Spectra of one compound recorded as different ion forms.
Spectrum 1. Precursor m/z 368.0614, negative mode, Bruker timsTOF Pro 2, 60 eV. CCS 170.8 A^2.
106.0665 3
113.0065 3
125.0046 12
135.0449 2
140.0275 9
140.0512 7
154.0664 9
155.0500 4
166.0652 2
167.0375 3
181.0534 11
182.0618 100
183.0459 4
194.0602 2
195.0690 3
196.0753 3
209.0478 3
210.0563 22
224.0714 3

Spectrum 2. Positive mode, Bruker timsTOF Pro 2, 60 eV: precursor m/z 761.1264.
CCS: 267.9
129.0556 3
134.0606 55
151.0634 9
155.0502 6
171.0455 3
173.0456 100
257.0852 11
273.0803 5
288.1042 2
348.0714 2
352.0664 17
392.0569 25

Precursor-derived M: 369.0687 from 368.0614 as [M-H]-, 369.0686 from 761.1264 as [2M+Na]+.
FORMULA	C16H16FNO6S
FRAGMENTS	from the [M-H]- precursor, 140.0275 C7H5FO2-
SMILES	COc1cc(F)c(S(=O)(=O)Nc2c(C)cccc2C(=O)O)cc1OC
